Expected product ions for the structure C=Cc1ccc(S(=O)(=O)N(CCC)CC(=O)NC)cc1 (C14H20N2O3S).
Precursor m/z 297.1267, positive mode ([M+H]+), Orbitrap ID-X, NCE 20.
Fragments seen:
44.049:2[C2H6N+] 72.081:100[C4H10N+] 105.070:6[C8H9+] 167.016:9[C8H7O2S+] 204.066:6 238.090:14[C12H16NO2S+]
